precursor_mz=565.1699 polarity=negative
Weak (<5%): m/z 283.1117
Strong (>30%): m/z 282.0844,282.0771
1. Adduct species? [2M-H]-
2. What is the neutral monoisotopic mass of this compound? 283.0878
3. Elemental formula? C13H17NO4S
4. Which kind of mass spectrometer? Bruker timsTOF Pro 2
5. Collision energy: 40 eV
6. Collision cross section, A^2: 247.3
